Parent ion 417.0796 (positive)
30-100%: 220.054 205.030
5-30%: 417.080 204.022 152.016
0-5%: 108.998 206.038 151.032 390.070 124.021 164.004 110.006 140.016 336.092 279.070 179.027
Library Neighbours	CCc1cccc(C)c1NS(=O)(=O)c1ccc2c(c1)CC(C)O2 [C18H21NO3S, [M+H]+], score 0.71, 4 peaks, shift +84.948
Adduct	[M+H]+
Neutral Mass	416.0725
Formula	C17H16N6O3S2
Fragments	390.070 C16H16N5O3S2+, 206.038 C9H8N3OS+, 204.022 C9H6N3OS+, 152.016 C7H6NOS+, 151.032 C7H7N2S+, 108.998 C5H3NS+
Neutral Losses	CHN (hydrogen cyanide) to 390.070
Rdbe	13
Smiles	CN1C(=O)c2sccc2N(C)c2nc(Nc3ccc(S(N)(=O)=O)cc3)ncc21
Name	XMU-MP-1
Instrument	Orbitrap ID-X, MSn scans merged into one pseudo-MS2
Collision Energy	stepped or merged NCE 20/40/45/60
